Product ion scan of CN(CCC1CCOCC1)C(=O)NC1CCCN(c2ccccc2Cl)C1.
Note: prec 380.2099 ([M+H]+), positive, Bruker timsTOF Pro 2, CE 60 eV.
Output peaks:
m/z: 95.087; I: 5 | m/z: 111.000; I: 16 | m/z: 113.097; I: 13 | m/z: 118.066; I: 6 | m/z: 130.066; I: 15 | m/z: 138.012; I: 67 | m/z: 140.027; I: 25 | m/z: 144.082; I: 9 | m/z: 152.027; I: 18 | m/z: 153.034; I: 10 | m/z: 158.097; I: 10 | m/z: 159.105; I: 7 | m/z: 164.027; I: 6 | m/z: 166.043; I: 48 | m/z: 192.058; I: 7 | m/z: 194.074; I: 100
CCS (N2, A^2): 192.2
